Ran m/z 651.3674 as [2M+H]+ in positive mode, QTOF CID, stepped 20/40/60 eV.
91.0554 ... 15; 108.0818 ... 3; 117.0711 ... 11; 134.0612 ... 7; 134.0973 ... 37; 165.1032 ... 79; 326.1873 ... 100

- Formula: C19H23N3O2
- Determine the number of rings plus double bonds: 10
- Putative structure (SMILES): CNC(=O)c1ccc(NC(=O)C(N)CCc2ccccc2)c(C)c1
